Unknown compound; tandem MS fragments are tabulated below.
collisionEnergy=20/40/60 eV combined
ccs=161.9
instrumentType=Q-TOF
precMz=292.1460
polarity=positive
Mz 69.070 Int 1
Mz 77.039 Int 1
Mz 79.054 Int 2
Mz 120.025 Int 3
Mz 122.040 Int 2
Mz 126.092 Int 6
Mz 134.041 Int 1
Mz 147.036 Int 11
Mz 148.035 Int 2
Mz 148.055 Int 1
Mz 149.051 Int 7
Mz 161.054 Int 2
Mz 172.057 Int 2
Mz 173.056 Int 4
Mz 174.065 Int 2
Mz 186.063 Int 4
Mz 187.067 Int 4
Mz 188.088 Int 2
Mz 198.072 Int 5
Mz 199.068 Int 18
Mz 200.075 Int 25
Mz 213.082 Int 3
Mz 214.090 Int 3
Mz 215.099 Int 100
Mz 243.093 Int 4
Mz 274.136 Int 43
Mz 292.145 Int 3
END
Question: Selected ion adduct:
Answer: [M+H]+
Question: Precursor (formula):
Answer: C15H19FN3O2+
Question: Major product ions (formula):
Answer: 274.136 C15H17FN3O+, 215.099 C13H12FN2+, 200.075 C12H9FN2+, 199.068 C12H8FN2+, 198.072 C13H9FN+, 149.051 C8H6FN2+, 147.036 C8H4FN2+, 126.092 C7H12NO+
Question: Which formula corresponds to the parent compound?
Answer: C15H18FN3O2
Question: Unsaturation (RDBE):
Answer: 8
Question: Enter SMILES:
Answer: CNC(=O)CC1(O)CCCN(c2ccc(F)cc2C#N)C1
Question: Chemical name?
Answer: 2-[1-(2-cyano-4-fluorophenyl)-3-hydroxypiperidin-3-yl]-N-methylacetamide
